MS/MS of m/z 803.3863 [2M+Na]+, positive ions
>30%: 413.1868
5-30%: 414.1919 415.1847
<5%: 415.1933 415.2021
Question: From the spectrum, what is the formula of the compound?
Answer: C21H30N2O3S
Question: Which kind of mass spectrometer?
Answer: Bruker timsTOF Pro 2
Question: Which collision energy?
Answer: 20/40/60 eV combined
